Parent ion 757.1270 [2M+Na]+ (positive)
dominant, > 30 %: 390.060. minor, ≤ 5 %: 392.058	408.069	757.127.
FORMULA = C17H15F2NO4S
PRECURSOR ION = C34H30F4N2NaO8S2+
INSTRUMENT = Bruker timsTOF Pro 2
COLLISION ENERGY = 20 eV
CCS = 249.2
